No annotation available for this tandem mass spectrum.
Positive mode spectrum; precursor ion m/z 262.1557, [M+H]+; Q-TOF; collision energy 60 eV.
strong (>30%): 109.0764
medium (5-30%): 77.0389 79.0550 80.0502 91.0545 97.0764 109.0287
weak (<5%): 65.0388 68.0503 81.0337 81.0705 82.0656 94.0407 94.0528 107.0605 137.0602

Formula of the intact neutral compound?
C14H19N3O2
Enter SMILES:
Cc1c(CNC(=O)c2occc2C(C)C)cnn1C
Name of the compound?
N-[(1,5-dimethyl-1H-pyrazol-4-yl)methyl]-3-(propan-2-yl)furan-2-carboxamide
